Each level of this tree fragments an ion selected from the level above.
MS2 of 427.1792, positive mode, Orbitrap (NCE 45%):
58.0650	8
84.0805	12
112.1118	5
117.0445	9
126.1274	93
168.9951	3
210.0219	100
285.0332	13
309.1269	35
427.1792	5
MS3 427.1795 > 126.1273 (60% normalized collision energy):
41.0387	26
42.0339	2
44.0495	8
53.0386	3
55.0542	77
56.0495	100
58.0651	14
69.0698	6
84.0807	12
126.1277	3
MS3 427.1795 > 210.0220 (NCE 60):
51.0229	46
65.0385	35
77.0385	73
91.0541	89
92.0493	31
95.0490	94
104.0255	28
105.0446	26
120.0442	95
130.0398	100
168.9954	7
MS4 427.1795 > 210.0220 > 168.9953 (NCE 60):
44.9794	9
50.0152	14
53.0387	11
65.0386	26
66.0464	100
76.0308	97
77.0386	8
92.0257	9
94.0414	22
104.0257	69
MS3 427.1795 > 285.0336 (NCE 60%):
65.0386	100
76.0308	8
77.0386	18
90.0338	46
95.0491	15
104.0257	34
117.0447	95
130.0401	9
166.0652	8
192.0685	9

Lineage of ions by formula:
C22H27N4O3S+ -(C14H11N3O3S)-> C8H16N+
{"adduct": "[M+H]+", "formula": "C22H26N4O3S", "smiles": "CC1CCN(CCNS(=O)(=O)c2ccccc2-c2nc(-c3ccccc3)no2)CC1", "name": "N-[2-(4-METHYLPIPERIDIN-1-YL)ETHYL]-2-(3-PHENYL-1,2,4-OXADIAZOL-5-YL)BENZENE-1-SULFONAMIDE"}
